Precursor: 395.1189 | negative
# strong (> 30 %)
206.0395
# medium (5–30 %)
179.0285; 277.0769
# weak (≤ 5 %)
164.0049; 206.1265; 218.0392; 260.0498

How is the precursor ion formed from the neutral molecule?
[M-H]-
Which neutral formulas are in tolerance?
C20H20N4O3S (+1.4 ppm), C16H29Cl2F3OS (-1.6 ppm), C17H27ClF2N2S2 (-2.6 ppm), C19H23Cl2FN4 (-5.6 ppm), C16H16N10OS (+8.2 ppm); 168 CHNOPSFCl formulas within 10 ppm
Candidate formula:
C20H20N4O3S
What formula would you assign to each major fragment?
260.0498 C12H10N3O2S-; 218.0392 C10H8N3OS-; 206.0395 C9H8N3OS-; 179.0285 C8H7N2OS-
What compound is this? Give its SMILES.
CC(=O)Nc1ccc2nc(NC(=O)CCNC(=O)Cc3ccccc3)sc2c1
Instrument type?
Bruker timsTOF Pro 2
Which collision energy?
40 eV
CCS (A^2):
199.1
